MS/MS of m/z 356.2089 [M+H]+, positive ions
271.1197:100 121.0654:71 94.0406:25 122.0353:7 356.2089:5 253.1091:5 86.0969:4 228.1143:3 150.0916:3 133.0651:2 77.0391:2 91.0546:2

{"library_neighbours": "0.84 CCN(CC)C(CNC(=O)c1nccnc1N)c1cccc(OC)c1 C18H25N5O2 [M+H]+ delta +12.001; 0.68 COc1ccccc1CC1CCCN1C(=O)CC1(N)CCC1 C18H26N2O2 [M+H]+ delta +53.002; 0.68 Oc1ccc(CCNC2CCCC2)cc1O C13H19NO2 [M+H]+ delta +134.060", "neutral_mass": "355.2008", "formula": "C19H25N5O2", "precursor_ion": "C19H26N5O2+", "fragments": "271.1197 C14H15N4O2+; 253.1091 C14H13N4O+; 122.0353 C5H4N3O+; 121.0654 C8H9O+; 94.0406 C4H4N3+; 86.0969 C5H12N+", "smiles": "COc1ccc(C(CNC(=O)c2nccnc2N)N2CCCCC2)cc1", "name": "3-amino-N-[2-(4-methoxyphenyl)-2-(piperidin-1-yl)ethyl]pyrazine-2-carboxamide", "instrument": "Bruker timsTOF Pro 2", "collision_energy": "stepped 20/40/60 eV", "ccs": "186.0"}
